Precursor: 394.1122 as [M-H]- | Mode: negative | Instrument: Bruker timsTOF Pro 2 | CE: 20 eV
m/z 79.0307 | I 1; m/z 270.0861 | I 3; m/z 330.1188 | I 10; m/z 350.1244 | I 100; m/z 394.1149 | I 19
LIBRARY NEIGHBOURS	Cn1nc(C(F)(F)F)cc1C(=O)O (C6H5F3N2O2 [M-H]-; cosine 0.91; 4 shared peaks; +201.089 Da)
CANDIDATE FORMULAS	C16H20F3NO7 (+0.7 ppm), C17H16F3N5O3 (-2.7 ppm), C14H26Cl2F3N3S (+4.6 ppm), C23H19F2NOS (+10.0 ppm); 145 CHNOPSFCl formulas within 10 ppm
FORMULA	C17H16F3N5O3
GROUPS	carboxylic acid, amide, pyridine, piperidine, trifluoromethyl
SMILES	O=C(O)c1cnc(C(=O)NC2CCN(c3ccc(C(F)(F)F)cn3)CC2)cn1
